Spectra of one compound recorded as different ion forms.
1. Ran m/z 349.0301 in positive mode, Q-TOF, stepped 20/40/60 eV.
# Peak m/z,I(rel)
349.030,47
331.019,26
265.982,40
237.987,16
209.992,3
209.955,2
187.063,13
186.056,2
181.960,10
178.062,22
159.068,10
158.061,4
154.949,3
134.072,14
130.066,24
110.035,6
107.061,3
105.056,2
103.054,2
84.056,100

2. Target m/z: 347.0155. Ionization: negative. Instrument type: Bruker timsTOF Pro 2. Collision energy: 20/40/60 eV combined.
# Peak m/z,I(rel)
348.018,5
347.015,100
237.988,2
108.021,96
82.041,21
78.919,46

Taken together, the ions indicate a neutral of 348.0228 from 349.0301 as [M+H]+, 348.0228 from 347.0155 as [M-H]-.
{"formula": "C14H13BrN4O2", "fragments": "from the [M+H]+ precursor, 331.019 C14H12BrN4O+, 265.982 C11H9BrNO2+, 178.062 C8H8N3O2+, 130.066 C9H8N+, 84.056 C3H6N3+", "smiles": "O=C(Nc1cc[nH]n1)C1CCN(c2ccccc2Br)C1=O"}
